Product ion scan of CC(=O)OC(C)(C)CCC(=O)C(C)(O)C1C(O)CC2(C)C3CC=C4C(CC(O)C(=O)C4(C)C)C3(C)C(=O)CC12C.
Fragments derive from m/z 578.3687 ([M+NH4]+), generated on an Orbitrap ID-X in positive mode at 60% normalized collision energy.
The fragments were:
# mass/charge|I [%]
69.0694|42
95.0851|81
105.0695|22
107.0851|24
113.0956|100
121.1007|19
123.0800|25
133.1008|18
145.1008|23
147.1163|27
149.0955|21
159.1165|18
